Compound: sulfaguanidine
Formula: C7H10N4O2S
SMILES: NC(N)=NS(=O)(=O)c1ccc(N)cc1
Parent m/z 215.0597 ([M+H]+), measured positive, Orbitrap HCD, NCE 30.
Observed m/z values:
low: m/z 65.0383,122.0017 [CH4N3O2S+],43.0289 [CH3N2+]
mid: m/z 110.0598
high: m/z 156.0112 [C6H6NO2S+],60.0553 [CH6N3+],108.0441,92.0492 [C6H6N+]
